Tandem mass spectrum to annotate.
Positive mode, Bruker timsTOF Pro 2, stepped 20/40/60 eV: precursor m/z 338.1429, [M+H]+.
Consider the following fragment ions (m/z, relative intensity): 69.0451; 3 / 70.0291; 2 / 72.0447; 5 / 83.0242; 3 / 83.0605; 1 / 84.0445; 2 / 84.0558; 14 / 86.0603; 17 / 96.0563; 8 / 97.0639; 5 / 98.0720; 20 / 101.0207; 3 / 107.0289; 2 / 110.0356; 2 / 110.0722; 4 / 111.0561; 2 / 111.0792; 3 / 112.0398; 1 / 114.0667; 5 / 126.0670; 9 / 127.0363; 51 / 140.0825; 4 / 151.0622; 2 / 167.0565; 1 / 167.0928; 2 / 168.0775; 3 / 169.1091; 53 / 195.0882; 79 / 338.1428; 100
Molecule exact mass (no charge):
337.1350
Precursor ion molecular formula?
C15H18F2N5O2+
Identify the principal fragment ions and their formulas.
195.0882 C8H11N4O2+; 127.0363 C7H5F2+; 98.0720 C4H8N3+; 86.0603 C4H8NO+; 84.0558 C3H6N3+
Which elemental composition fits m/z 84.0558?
C3H6N3+
Q: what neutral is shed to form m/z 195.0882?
C7H7F2N
Molecular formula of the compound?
C15H17F2N5O2
What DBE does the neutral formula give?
9
Key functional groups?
urea; benzene ring; morpholine; aryl fluoride
Tentative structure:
Cn1cnnc1C1CN(C(=O)NCc2ccc(F)c(F)c2)CCO1
Any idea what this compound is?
N-[(3,4-difluorophenyl)methyl]-2-(4-methyl-4H-1,2,4-triazol-3-yl)morpholine-4-carboxamide
